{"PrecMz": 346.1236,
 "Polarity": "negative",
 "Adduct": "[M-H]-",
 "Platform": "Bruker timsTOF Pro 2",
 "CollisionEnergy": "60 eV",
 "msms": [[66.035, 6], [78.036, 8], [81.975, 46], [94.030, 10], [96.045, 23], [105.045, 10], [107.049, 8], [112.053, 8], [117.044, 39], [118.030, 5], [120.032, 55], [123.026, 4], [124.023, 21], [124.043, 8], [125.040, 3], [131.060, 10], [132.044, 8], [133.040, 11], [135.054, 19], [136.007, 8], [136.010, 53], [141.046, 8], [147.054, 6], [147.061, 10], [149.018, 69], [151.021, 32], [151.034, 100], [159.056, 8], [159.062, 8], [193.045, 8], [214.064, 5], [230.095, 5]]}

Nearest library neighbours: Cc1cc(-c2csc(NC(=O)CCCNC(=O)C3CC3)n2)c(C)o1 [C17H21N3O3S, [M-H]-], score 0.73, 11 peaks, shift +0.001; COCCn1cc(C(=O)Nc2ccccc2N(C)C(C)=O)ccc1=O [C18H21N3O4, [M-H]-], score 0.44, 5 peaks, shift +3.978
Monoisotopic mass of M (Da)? 347.1304
Candidate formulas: C17H21N3O3S (+1.5 ppm), C10H15F6N7 (+4.5 ppm), C19H19F2NO3 (-7.0 ppm), C9H20ClF2N7O3 (+7.1 ppm), C14H22F5NOS (-9.7 ppm); 71 CHNOPSFCl formulas within 10 ppm
What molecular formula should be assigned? C17H21N3O3S
Q: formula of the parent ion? C17H20N3O3S-
Inferred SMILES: Cc1cc(-c2csc(NC(=O)C(C)NC(=O)C3CCC3)n2)c(C)o1
Assigned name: 2-(cyclobutylformamido)-N-[4-(2,5-dimethylfuran-3-yl)-1,3-thiazol-2-yl]propanamide
